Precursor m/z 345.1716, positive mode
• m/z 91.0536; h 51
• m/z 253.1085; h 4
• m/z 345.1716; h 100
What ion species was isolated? [M+H]+
Monoisotopic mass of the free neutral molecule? 344.1649
Formula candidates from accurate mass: C11H29N4O4PS (-1.1 ppm), C18H21FN4O2 (-1.5 ppm), C20H25ClN2O (-3.5 ppm), C13H24N6O3S (+3.7 ppm); 29 CHNOPSFCl formulas within 5 ppm
Which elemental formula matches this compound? C18H21FN4O2
Which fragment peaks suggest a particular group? 91.0536 = benzyl/tropylium
Structure, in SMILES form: Cc1ncnc(N2CCN(C(=O)COCc3ccccc3)CC2)c1F
Instrument: Orbitrap ID-X
Collision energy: NCE 20%
